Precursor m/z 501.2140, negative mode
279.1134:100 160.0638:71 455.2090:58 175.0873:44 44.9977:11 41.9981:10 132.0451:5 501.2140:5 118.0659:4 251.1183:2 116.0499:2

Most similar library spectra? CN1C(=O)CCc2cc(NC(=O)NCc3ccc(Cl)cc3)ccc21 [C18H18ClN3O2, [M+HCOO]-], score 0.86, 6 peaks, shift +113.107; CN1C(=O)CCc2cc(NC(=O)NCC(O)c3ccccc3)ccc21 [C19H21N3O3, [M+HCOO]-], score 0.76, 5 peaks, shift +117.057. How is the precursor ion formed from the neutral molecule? [M+HCOO]-. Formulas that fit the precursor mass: C16H34Cl2F4N6 (0.0 ppm), C27H28N4O3 (-0.8 ppm), C17H34FN4O7P (+1.9 ppm), C23H37Cl2F3O (-3.4 ppm); 81 CHNOPSFCl formulas within 5 ppm. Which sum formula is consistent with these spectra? C27H28N4O3. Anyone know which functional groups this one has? amide, lactam, urea, benzene ring. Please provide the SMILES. Cc1ccc(CNC(=O)c2cccc(CNC(=O)Nc3ccc4c(c3)CCC(=O)N4C)c2)cc1. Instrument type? Orbitrap ID-X. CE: merged NCE 15/20/60.
